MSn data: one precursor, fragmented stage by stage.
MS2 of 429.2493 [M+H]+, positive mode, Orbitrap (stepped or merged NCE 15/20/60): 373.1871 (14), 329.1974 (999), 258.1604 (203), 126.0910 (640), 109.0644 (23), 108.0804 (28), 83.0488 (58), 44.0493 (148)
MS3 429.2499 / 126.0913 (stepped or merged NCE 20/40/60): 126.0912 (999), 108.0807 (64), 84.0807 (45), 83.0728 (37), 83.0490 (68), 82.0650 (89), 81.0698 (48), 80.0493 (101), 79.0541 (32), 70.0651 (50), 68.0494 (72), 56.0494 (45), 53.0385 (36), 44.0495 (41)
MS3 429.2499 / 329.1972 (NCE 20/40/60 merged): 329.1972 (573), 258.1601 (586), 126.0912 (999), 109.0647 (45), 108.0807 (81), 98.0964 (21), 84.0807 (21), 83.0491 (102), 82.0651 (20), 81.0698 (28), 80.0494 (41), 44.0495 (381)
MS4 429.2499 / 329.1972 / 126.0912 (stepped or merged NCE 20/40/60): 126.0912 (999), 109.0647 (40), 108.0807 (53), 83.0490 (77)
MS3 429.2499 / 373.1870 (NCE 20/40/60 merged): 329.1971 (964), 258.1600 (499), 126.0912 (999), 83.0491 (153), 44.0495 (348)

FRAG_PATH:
C23H33N4O4+, minus C16H21N3O3 gives C7H12NO+
C23H33N4O4+, minus C5H8O2 gives C18H25N4O2+, minus C11H13N3O gives C7H12NO+
C23H33N4O4+, minus C4H8 gives C19H25N4O4+
What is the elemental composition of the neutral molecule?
C23H32N4O4
Structure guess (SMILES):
Cc1ccccc1-c1noc(CC2CCCN(C(=O)C(C)NC(=O)OC(C)(C)C)C2)n1
